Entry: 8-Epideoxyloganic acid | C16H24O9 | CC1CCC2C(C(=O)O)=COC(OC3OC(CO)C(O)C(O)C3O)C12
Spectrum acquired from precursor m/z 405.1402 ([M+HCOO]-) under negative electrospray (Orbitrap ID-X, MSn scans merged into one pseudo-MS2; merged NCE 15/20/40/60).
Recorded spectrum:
41.003 3 C2HO-
43.019 9 C2H3O-
59.014 35 C2H3O2-
71.014 10 C3H3O2-
85.029 3 C4H5O2-
87.008 3 C3H3O3-
89.024 9 C3H5O3-
101.024 6 C4H5O3-
109.066 7 C7H9O-
113.024 4 C5H5O3-
119.035 2 C4H7O4-
135.081 60 C9H11O-
153.092 42 C9H13O2-
197.082 59 C10H13O4-
359.134 100 C16H23O9-
